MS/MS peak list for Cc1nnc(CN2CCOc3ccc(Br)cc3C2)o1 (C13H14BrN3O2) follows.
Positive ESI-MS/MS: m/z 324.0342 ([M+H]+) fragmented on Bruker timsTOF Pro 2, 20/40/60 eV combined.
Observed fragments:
240.002 100
132.058 9
184.961 7
134.073 4
160.076 3
324.035 2
Ion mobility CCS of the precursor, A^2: 165.8
